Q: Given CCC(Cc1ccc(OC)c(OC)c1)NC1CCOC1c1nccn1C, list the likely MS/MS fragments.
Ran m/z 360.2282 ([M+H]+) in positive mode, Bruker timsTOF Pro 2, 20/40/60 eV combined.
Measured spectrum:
91.054:2.9
95.061:5.8
107.050:10.5
108.057:4.5
113.072:5.0
123.092:4.8
135.044:3.4
136.052:4.1
150.103:3.6
151.077:100.0
193.123:10.5
246.150:2.6
248.165:5.1
342.217:6.7
360.229:38.3
CCS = 183.1
